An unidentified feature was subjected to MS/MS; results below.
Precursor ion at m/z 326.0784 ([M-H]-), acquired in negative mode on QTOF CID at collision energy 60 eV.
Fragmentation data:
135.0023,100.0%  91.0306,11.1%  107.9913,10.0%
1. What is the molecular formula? C14H15F2N3O2S
2. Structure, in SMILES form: O=C(NCC1(O)CCC(F)(F)CC1)c1nc2cccnc2s1
